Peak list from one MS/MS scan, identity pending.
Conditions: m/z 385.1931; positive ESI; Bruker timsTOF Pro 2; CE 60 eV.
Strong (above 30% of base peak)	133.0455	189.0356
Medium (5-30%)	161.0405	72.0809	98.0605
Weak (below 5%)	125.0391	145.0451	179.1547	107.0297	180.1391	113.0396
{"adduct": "[M+H]+", "formula": "C22H25FN2O3", "smiles": "O=C(CC1CCN(C(=O)c2occc2-c2ccc(F)cc2)CC1)N1CCCC1"}
